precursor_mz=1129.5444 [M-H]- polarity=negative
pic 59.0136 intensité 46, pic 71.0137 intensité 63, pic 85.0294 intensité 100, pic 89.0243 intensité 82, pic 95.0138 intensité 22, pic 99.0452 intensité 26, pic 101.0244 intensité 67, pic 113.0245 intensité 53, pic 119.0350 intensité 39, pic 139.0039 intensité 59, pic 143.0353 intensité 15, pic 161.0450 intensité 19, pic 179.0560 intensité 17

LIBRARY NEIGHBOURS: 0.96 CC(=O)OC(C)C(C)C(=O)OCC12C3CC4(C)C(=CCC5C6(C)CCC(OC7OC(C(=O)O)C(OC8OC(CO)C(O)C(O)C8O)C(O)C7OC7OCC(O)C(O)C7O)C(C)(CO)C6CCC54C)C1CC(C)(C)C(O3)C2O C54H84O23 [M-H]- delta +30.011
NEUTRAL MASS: 1130.5509
FORMULA: C55H86O24
PRECURSOR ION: C55H85O24-
DIAGNOSTIC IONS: 113.0245 = hexuronic-acid or hexose ring fragment, 59.0136 = acetate or sugar cross-ring ion
NP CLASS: Terpenoids; Triterpenoids; Oleanane triterpenoids
SMILES: CC=C(C)C(=O)OC1C(O)C2(COC(C)=O)C(O)CC3(C)C(=CCC4C5(C)CCC(OC6OC(C(=O)O)C(OC7OC(CO)C(O)C(O)C7O)C(O)C6OC6OC(CO)C(O)C(O)C6O)C(C)(CO)C5CCC43C)C2CC1(C)C
REPORTED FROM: Aesculus chinensis, Aesculus hippocastanum
INSTRUMENT: Orbitrap ID-X
COLLISION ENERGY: 30% (normalized)
